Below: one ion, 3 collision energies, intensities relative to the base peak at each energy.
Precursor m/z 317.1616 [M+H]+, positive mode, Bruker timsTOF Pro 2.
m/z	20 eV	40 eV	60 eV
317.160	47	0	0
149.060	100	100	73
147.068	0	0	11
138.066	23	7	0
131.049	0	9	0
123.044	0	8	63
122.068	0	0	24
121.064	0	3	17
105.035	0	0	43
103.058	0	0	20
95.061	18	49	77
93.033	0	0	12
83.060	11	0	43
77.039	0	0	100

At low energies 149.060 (C9H9O2+) dominates the spectrum; 77.039 (C6H5+) does so at high energies.
Formula: C16H20N4O3
Smiles: CN(Cc1cnn(C)c1)C(=O)NCc1ccc2c(c1)OCCO2
